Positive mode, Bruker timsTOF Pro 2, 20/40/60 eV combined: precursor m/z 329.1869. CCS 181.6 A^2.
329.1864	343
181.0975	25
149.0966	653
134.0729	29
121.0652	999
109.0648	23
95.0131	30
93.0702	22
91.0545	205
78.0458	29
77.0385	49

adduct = [M+H]+
candidate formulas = C19H24N2O3 (+2.8 ppm), C17H21FN6 (-4.7 ppm), C16H28N2O3S (-7.4 ppm), C12H21FN8O2 (+7.5 ppm); 37 CHNOPSFCl formulas within 10 ppm
formula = C19H24N2O3
precursor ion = C19H25N2O3+
fragments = 149.0966 C10H13O+, 121.0652 C8H9O+, 95.0131 C5H3O2+, 91.0545 C7H7+, 77.0385 C6H5+
groups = amide; methoxy; tertiary amine; benzene ring; piperazine; furan
name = 1-(furan-2-carbonyl)-4-[2-(4-methoxyphenyl)propyl]piperazine
smiles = COc1ccc(C(C)CN2CCN(C(=O)c3ccco3)CC2)cc1
